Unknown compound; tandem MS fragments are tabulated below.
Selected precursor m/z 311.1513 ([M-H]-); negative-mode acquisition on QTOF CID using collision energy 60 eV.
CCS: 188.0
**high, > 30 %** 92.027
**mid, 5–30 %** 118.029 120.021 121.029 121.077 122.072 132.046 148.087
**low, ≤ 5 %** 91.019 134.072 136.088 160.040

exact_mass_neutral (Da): 312.1586
What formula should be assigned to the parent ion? C17H19N4O2-
What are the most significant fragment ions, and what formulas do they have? 132.046 C8H6NO-, 122.072 C6H8N3-, 118.029 C7H4NO-
Fragment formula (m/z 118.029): C7H4NO-
What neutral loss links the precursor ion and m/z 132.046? C9H13N3O
Anyone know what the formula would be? C17H20N4O2
RDBE: 10
Groups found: amide; phenol; aniline nitrogen; benzene ring; piperazine; pyrimidine
Give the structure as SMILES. c1cc(C(=O)N2CCN(c3ncc(C)c(C)n3)CC2)ccc1O
Assigned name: 4-[4-(4,5-dimethylpyrimidin-2-yl)piperazine-1-carbonyl]phenol
